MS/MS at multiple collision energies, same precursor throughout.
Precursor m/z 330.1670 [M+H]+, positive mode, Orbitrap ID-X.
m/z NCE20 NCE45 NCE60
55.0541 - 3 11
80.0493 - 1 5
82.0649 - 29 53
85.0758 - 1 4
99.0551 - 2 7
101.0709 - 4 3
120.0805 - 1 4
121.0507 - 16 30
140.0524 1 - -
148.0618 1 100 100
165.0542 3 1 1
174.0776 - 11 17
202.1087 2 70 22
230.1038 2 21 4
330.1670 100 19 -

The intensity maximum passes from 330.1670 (C15H20N7O2+) at low energy to 148.0618 (C6H6N5+) at high energy.
{"fragments": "230.1038 C11H12N5O+, 202.1087 C10H12N5+, 174.0776 C8H8N5+, 148.0618 C6H6N5+, 121.0507 C5H5N4+, 82.0649 C5H8N+, 55.0541 C4H7+", "formula": "C15H19N7O2", "smiles": "O=C1CN(C(=O)C2CCN(c3ccc4nncn4n3)CC2)CCN1"}
